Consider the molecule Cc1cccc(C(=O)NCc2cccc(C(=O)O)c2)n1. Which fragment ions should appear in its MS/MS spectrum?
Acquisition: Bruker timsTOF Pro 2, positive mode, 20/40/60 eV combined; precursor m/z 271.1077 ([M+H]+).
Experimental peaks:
# peak_mz	Abundance	Ion
77.039	10	C6H5+
79.055	4	C6H7+
89.039	4	C7H5+
92.050	13	C6H6N+
107.050	7	C7H7O+
135.045	100	C8H7O2+
253.098	13	C15H13N2O2+
271.108	16	C15H15N2O3+
Collision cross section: 167.7
